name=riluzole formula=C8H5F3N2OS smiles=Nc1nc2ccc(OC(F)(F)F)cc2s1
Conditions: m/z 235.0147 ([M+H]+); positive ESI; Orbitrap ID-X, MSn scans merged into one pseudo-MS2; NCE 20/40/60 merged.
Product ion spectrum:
67.0415 130
111.0136 137
122.0057 90 C6H4NS+
138.0244 364 C6H6N2S+
150.0244 163 C7H6N2S+
164.0315 192
166.0193 278 C7H6N2OS+
235.0145 999 C8H6F3N2OS+
